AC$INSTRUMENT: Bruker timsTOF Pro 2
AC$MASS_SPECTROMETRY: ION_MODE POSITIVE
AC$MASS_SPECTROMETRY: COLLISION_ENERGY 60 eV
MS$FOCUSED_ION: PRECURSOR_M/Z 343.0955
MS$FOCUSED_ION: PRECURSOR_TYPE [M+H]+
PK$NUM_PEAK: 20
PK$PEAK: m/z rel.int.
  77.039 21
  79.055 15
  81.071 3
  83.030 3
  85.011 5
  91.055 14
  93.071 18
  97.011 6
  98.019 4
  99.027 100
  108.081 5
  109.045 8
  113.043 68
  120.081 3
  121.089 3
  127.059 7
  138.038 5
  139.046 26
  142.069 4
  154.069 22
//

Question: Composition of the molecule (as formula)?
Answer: C15H19FN2O2S2
Question: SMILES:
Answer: Cc1cccc(F)c1S(=O)(=O)NCc1nc(C(C)(C)C)cs1
